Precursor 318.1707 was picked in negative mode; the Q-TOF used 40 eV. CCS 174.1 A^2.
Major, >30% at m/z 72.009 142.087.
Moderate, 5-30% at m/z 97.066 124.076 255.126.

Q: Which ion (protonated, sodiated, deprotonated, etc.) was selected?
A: [M-H]-
Q: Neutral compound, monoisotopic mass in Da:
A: 319.1784
Q: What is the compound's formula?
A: C18H25NO4
Q: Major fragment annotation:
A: 255.126 C16H17NO2-, 142.087 C7H12NO2-, 124.076 C7H10NO-, 97.066 C6H9O-, 72.009 C2H2NO2-
Q: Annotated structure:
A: CCC(CNC(=O)C1OC(C)CC1C)(C(=O)O)c1ccccc1
